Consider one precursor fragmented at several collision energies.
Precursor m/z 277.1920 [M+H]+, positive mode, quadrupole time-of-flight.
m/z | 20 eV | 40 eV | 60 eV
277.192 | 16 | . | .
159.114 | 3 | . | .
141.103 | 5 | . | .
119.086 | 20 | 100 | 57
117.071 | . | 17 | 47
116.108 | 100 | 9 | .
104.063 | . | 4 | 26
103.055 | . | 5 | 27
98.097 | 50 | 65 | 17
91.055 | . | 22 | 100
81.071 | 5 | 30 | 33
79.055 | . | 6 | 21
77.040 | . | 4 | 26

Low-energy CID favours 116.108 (C6H14NO+), whereas high-energy CID favours 91.055 (C7H7+).
Fragments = 119.086 C9H11+, 117.071 C9H9+, 116.108 C6H14NO+, 104.063 C8H8+, 103.055 C8H7+, 98.097 C6H12N+, 91.055 C7H7+, 81.071 C6H9+
Formula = C16H24N2O2
Smiles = Cc1ccccc1C(C)NC(=O)NC1CCCCC1O
